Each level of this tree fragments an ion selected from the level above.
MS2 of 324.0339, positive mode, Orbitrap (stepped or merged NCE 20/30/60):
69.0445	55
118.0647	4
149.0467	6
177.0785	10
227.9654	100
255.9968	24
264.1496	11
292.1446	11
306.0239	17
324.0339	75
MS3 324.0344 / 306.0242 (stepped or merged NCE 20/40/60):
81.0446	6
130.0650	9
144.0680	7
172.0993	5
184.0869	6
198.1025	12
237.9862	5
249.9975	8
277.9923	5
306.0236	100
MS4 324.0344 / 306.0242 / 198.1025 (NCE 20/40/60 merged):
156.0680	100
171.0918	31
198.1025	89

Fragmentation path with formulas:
C13H15BrN3O2+, minus H2O gives C13H13BrN3O+, minus CHBrO gives C12H12N3+
Q: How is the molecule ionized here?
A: [M+H]+
Q: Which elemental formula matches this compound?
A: C13H14BrN3O2
Q: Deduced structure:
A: O=C(O)c1cc(Br)cc(NCCCn2ccnc2)c1
